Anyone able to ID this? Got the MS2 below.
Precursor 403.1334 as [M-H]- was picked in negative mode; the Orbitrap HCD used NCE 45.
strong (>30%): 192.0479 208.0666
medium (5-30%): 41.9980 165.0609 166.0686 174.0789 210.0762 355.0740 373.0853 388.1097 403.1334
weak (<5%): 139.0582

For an [M-H]- ion, the uncharged species has mass 403.1334 + 1.0073 = 404.1407 Da.
Taking C20H24N2O5S from the 82 candidates at 5 ppm (+0.2 ppm error, RDBE 10).
Main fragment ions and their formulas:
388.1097 C19H20N2O5S-, loss of a methyl radical (CH3)
373.0853 C18H17N2O5S-, loss of C2H6
210.0762 C10H12NO4-, loss of C10H11NOS
192.0479 C10H10NOS-, loss of C10H13NO4
166.0686 C9H12NS-, loss of C11H11NO5
165.0609 C9H11NS-, loss of C11H12NO5
41.9980 CNO-, loss of C19H23NO4S; cyanate
Fragment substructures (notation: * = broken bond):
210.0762 *NC(=O)c1cc(OC)c(OC)c(OC)c1
192.0479 *c1sc2c(c1C(N)=O)CCCCC2
166.0686 *Nc1sc2c(c1*)CCCCC2
165.0609 *Nc1sc2c(c1*)CCCCC2
It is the C20H24N2O5S compound drawn as COc1cc(C(=O)Nc2sc3c(c2C(N)=O)CCCCC3)cc(OC)c1OC.
